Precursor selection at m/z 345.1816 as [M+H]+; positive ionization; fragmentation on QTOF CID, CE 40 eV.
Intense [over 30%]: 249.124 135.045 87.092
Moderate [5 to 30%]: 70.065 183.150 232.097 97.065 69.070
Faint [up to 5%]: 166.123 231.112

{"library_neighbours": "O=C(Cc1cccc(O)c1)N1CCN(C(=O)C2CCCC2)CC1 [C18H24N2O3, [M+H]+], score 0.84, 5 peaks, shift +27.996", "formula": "C19H24N2O4", "precursor_ion": "C19H25N2O4+", "fragments": "249.124 C13H17N2O3+, 232.097 C13H14NO3+, 183.150 C10H19N2O+, 135.045 C8H7O2+, 97.065 C6H9O+, 87.092 C4H11N2+, 70.065 C4H8N+, 69.070 C5H9+", "smiles": "O=C(Cc1ccc2c(c1)OCO2)NC1CCN(C(=O)C2CCCC2)C1"}
